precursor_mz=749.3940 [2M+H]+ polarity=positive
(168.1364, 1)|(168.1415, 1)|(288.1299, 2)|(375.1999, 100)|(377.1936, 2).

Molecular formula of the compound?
C17H25F3N4O2
Exercise: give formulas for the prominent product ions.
375.1999 C17H26F3N4O2+
Candidate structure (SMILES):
CCCC(=O)NC1CCC(N(C)C(=O)c2cnn(C)c2C(F)(F)F)CC1
MS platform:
Bruker timsTOF Pro 2
Which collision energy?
20 eV
Collision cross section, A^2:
271.1
